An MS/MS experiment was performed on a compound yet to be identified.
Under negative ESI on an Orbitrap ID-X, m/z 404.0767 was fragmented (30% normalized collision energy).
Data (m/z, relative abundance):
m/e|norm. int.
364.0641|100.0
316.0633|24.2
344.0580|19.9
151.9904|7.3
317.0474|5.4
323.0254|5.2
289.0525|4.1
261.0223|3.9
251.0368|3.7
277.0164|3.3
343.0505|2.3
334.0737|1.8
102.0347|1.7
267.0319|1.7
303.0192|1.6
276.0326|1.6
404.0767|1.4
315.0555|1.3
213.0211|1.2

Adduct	[M-H]-
Formula	C20H15ClF3N3O
Groups	nitrile, urea, benzene ring, trifluoromethyl, aryl chloride
Smiles	N#Cc1ccc(C2(C3CC3)c3cc(Cl)ccc3NC(=O)N2CC(F)(F)F)cc1
